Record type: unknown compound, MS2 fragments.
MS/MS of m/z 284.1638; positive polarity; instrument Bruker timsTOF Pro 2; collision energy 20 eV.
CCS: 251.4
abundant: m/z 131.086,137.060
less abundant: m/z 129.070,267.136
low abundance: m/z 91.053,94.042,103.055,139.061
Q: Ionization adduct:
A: [M+H]+
Q: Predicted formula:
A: C18H21NO2
Q: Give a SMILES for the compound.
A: COc1ccc(CNC2(c3ccccc3)CCC2)cc1O
